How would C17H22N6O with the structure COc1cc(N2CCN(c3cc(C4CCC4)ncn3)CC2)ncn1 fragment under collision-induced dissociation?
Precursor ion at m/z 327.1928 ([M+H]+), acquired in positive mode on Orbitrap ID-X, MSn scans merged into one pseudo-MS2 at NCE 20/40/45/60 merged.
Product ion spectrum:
**dominant (>30%)** 109.0759; 111.0552; 137.0709; 148.0868; 152.0817; 178.0974; 299.1615; 327.1925
**intermediate (5-30%)** 42.0338; 78.0337; 96.0443; 121.0759
